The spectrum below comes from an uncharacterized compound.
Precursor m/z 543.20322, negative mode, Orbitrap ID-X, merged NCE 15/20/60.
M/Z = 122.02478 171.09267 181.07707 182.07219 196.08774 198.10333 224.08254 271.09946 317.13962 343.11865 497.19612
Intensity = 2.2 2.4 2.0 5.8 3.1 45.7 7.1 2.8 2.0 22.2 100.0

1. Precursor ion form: [M+HCOO]-
2. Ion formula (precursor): C33H27N4O4-
3. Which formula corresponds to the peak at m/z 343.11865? C20H15N4O2-
4. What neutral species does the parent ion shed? CH2O2 (formic acid from the adduct) to 497.19612
5. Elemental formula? C32H26N4O2
6. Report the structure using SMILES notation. Cc1nc2c([nH]1)CCN(C(=O)c1ccc(NC(=O)c3ccccc3-c3ccccc3)cc1)c1ccccc1-2
7. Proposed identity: Conivaptan
